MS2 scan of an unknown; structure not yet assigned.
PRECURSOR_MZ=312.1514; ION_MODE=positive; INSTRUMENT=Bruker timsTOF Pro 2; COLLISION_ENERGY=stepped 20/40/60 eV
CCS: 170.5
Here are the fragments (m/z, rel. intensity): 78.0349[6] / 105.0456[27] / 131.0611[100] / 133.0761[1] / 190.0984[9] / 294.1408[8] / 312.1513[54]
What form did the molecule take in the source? [M+H]+
Best-fit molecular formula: C18H18FN3O
Tentative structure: N1(Cc2cn3ccccc3n2)CC(O)CC1c1ccc(F)cc1
What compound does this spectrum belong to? 5-(4-fluorophenyl)-1-({imidazo[1,2-a]pyridin-2-yl}methyl)pyrrolidin-3-ol
